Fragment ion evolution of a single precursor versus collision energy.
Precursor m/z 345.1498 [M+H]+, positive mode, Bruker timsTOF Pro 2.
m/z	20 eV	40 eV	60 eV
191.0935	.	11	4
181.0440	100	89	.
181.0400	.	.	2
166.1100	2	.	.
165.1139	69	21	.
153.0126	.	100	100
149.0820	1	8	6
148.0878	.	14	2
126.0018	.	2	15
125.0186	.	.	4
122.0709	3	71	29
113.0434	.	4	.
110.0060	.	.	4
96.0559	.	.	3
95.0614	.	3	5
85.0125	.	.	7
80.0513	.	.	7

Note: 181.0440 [C8H9N2OS+] is the top peak at low CE, replaced by 153.0126 [C6H5N2OS+] once the energy is high.
{"fragments": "191.0935 C9H11N4O+; 181.0440 C8H9N2OS+; 165.1139 C8H13N4+; 153.0126 C6H5N2OS+; 148.0878 C8H10N3+; 122.0709 C6H8N3+", "formula": "C16H20N6OS", "smiles": "O=C(Nc1nc(C2CCC2)cs1)N1CCN(c2ncccn2)CC1"}
